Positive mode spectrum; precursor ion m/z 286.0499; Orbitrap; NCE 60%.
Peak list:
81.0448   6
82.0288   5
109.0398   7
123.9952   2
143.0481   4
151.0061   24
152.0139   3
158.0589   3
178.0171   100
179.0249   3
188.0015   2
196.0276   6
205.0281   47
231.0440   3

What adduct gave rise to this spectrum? [M+H]+
State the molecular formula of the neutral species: C13H8ClN5O
Which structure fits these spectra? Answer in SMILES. Nc1nc2ccc(Cl)cc2c2nc(-c3ccco3)nn12
